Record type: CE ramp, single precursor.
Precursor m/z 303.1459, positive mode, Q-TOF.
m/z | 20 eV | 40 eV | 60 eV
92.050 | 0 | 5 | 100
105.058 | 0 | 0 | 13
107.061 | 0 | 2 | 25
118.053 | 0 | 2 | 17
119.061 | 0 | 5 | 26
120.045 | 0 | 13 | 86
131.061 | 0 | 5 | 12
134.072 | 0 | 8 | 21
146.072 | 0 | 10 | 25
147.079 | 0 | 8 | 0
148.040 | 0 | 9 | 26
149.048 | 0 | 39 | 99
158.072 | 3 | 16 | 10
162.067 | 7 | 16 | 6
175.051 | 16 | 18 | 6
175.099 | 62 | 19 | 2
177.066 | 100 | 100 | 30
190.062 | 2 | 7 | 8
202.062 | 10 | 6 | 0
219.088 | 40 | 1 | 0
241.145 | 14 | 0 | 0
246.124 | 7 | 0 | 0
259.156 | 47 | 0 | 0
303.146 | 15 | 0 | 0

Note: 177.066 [C9H9N2O2+] is the top peak at low CE, replaced by 92.050 [C6H6N+] once the energy is high.
1. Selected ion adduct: [M+H]+
2. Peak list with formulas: 259.156 C14H19N4O+; 219.088 C10H11N4O2+; 177.066 C9H9N2O2+; 175.051 C9H7N2O2+; 148.040 C8H6NO2+; 134.072 C7H8N3+; 131.061 C8H7N2+; 120.045 C7H6NO+
3. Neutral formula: C15H18N4O3
4. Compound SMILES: CC(C)Cc1nc(CNc2ccc3oc(=O)n(C)c3c2)no1
